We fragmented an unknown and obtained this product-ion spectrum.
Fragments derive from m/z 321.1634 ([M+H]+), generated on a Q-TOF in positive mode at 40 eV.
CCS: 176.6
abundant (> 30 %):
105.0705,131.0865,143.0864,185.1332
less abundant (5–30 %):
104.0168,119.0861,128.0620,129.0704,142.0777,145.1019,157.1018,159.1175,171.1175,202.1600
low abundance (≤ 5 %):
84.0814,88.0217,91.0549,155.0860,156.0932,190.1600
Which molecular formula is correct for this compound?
C17H24N2O2S
Which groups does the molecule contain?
amide; thioether; benzene ring
Output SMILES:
Cc1cccc(C2CCCCCN2C(=O)CSCC(N)=O)c1
Substance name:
2-({2-[2-(3-methylphenyl)azepan-1-yl]-2-oxoethyl}sulfanyl)acetamide
